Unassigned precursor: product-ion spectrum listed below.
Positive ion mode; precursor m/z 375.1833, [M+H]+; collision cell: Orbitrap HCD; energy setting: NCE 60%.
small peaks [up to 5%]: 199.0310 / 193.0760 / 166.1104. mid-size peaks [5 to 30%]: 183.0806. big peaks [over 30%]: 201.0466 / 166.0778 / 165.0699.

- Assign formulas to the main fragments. 201.0466 C13H10Cl+, 166.0778 C13H10+, 165.0699 C13H9+
- Going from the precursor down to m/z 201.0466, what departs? C8H18N2O2
- Molecular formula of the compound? C21H27ClN2O2
- What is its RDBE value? 9
- Identify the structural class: Benzenoids > Benzene and substituted derivatives > Diphenylmethanes
- Notes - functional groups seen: alcohol; tertiary amine; benzene ring; piperazine; aryl chloride
- Translate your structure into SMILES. OCCOCCN1CCN(C(c2ccccc2)c2ccc(Cl)cc2)CC1
- Identify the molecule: hydroxyzine
